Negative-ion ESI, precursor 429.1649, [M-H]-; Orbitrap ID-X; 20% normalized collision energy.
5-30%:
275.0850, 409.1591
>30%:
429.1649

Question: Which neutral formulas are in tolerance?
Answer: C21H21F3N6O (-1.7 ppm), C24H31O3PS (-2.3 ppm), C19H30ClF3O5 (-2.8 ppm), C17H29ClF6O3 (+2.9 ppm); 86 CHNOPSFCl formulas within 5 ppm
Question: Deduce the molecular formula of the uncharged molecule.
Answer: C21H21F3N6O
Question: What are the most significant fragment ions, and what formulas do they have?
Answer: 409.1591 C21H19F2N6O-
Question: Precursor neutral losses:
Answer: FH (hydrogen fluoride) to 409.1591
Question: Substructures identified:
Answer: amide, benzene ring, pyrrolidine, trifluoromethyl
Question: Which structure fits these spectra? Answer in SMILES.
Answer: Cc1nnc2ccc(N3CC4CN(C(=O)Cc5cccc(C(F)(F)F)c5)CC4C3)nn12
